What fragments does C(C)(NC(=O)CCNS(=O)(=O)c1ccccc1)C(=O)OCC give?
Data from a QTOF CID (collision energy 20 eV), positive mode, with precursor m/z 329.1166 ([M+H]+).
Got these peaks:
118.0876 (12, C5H12NO2+), 141.0013 (2, C6H5O2S+), 170.0281 (61, C7H8NO2S+), 198.1240 (5), 212.0369 (14, C9H10NO3S+), 239.0887 (5), 255.0809 (100, C11H15N2O3S+), 256.0764 (4), 283.0752 (3, C12H15N2O4S+), 283.1120 (4, C13H19N2O3S+), 311.1073 (6, C14H19N2O4S+)
